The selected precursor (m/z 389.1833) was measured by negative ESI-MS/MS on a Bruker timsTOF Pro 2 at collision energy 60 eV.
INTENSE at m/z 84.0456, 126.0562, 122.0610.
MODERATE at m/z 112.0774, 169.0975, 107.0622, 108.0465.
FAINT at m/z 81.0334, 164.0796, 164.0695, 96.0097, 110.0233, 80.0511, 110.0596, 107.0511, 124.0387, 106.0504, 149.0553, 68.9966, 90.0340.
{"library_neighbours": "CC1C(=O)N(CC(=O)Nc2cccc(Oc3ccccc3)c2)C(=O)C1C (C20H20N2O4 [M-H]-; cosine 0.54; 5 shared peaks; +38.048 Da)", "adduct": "[M-H]-", "candidate_formulas": "C19H26N4O5 (+0.7 ppm), C14H27ClN8O3 (+2.8 ppm), C12H26F4N8S (-8.1 ppm); 88 CHNOPSFCl formulas within 10 ppm", "formula": "C19H26N4O5", "fragments": "169.0975 C8H13N2O2-, 126.0562 C6H8NO2-, 122.0610 C7H8NO-, 112.0774 C6H10NO-, 84.0456 C4H6NO-", "smiles": "Cc1nc(C2CC2)oc1C(=O)NCC1(O)CN(C(=O)C2CCC(=O)N(C)C2)C1"}
